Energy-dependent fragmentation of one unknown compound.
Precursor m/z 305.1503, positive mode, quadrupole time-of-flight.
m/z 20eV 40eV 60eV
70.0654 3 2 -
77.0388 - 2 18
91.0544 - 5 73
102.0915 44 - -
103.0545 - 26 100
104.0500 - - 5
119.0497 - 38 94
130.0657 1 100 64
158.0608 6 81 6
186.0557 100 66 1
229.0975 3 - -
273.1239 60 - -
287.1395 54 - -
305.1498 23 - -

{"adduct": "[M+H]+", "fragments": "287.1395 C16H19N2O3+; 273.1239 C15H17N2O3+; 186.0557 C11H8NO2+; 158.0608 C10H8NO+; 130.0657 C9H8N+; 102.0915 C5H12NO+; 91.0544 C7H7+; 77.0388 C6H5+", "formula": "C16H20N2O4", "smiles": "COCC(O)CN(C)C(=O)c1ncoc1-c1ccc(C)cc1", "name": "N-(2-hydroxy-3-methoxypropyl)-N-methyl-5-(4-methylphenyl)-1,3-oxazole-4-carboxamide"}
